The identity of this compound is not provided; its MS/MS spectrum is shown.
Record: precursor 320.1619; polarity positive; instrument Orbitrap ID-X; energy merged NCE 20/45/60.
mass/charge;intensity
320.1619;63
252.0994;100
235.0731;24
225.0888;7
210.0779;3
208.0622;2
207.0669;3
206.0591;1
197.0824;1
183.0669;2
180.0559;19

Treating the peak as [M+H]+ leaves a neutral of 320.1619 - 1.0073 = 319.1546 Da.
Formula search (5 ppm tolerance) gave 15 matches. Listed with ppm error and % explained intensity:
C17H17N7 +0.3 ppm, 100%
C19H20F3N -0.5 ppm, 80%
C14H26NO5P -0.7 ppm, 80%
C9H18F5N7 +0.7 ppm, 99%
C13H22FN3O5 +0.9 ppm, 88%
Result: C17H17N7 (+0.3 ppm, RDBE 13). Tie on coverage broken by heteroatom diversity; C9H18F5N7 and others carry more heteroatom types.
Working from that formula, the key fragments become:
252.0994 C12H10N7+, loss of C5H8
235.0731 C12H7N6+, loss of C5H11N
Likely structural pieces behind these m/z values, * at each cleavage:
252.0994 *n1nc(-c2cnc3[nH]ccc3c2)c2c(N)ncnc21
235.0731 *c1ncnc2c1c(-c1cnc3[nH]ccc3c1)nn2*
Which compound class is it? Pyrazolylpyridines
Output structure C1CCCC1n1nc(-c2cnc3[nH]ccc3c2)c2c(N)ncnc21, formula C17H17N7.
